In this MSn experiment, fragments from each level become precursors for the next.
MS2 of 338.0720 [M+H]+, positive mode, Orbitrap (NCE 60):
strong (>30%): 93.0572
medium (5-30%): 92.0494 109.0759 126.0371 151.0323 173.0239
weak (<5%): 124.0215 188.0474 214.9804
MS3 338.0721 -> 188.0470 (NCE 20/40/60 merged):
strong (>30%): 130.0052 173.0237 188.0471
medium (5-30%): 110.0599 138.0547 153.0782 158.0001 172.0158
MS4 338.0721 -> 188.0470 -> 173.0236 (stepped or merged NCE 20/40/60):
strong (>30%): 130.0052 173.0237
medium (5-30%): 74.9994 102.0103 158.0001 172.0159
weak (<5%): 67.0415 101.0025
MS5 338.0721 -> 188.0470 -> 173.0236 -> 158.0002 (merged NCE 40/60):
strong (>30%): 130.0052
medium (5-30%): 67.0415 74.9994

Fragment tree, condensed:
C15H17ClN3O2S+ -(C7H6N2S)-> C8H11ClNO2+ -(CH3)-> C7H8ClNO2+ -(CH3)-> C6H5ClNO2+
- Identify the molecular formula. C15H16ClN3O2S
- Structure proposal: COc1cc(NC(=S)NCc2cccnc2)c(OC)cc1Cl
